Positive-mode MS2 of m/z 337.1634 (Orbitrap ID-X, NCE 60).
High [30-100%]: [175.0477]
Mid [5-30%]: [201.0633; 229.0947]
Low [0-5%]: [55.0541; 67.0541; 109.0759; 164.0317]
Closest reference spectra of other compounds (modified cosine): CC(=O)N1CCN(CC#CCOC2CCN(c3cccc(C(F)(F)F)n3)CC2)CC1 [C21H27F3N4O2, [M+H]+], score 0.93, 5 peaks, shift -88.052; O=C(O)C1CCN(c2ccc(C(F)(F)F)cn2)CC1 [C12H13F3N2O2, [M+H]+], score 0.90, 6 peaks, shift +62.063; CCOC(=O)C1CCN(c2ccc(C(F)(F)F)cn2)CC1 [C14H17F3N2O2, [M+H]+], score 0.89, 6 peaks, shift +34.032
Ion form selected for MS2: [M+H]+
Elemental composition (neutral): C17H19F3N4
Product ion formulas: 229.0947 C11H12F3N2+, 201.0633 C9H8F3N2+, 175.0477 C7H6F3N2+
Annotated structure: CN(c1ccccn1)C1CCN(c2ccc(C(F)(F)F)cn2)CC1
